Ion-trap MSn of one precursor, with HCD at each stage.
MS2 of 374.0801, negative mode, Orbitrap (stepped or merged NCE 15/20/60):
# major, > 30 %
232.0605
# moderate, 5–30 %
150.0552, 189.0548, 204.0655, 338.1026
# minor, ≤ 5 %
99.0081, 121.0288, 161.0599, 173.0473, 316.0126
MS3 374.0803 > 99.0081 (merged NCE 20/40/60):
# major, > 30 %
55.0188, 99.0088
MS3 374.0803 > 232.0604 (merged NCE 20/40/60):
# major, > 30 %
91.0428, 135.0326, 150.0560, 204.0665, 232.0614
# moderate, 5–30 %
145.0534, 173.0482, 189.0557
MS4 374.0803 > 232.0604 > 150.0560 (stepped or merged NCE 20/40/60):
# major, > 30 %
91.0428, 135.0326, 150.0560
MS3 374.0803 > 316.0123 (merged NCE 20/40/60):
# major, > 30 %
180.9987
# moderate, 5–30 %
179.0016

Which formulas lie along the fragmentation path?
C19H17ClNO5- -(C15H14ClNO2)-> C4H3O3-
C19H17ClNO5- -(C7H7ClO)-> C12H10NO4- -(C4H2O2)-> C8H8NO2-
1. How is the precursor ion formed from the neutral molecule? [M+Cl]-
2. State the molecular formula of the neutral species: C19H17NO5
3. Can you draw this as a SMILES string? COC(=O)c1ccc(NC(=O)C2CC(=O)OC2c2ccccc2)cc1
